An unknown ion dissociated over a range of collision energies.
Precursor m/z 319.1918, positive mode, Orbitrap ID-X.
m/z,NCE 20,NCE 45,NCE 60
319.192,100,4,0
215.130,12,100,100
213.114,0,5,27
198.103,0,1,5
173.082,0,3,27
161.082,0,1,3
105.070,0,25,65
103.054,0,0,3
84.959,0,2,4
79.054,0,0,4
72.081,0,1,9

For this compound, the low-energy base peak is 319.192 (C20H23N4+) and the high-energy base peak is 215.130 (C12H15N4+).
Question: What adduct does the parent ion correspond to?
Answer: [M+H]+
Question: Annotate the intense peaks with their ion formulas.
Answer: 215.130 C12H15N4+; 213.114 C12H13N4+; 173.082 C9H9N4+; 105.070 C8H9+
Question: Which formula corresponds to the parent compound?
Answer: C20H22N4
Question: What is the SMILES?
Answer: CC(Nc1nc(N2CCCC2)nc2ccccc12)c1ccccc1
Question: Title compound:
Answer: importazole
